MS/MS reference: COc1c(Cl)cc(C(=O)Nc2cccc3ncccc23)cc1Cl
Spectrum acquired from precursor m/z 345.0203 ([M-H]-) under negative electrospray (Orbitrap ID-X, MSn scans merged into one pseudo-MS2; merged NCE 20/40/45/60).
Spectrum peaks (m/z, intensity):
m/z Abund ion
41.9981 58 CNO-
159.9485 117 C6H2Cl2O-
169.0405 49 C10H5N2O-
237.0223 98
265.0172 95 C15H6ClN2O-
285.9830 706
293.0122 71 C16H6ClN2O2-
300.9937 62 C15H7Cl2N2O-
328.9887 895 C16H7Cl2N2O2-
329.9965 69 C16H8Cl2N2O2-
345.0202 999 C17H11Cl2N2O2-
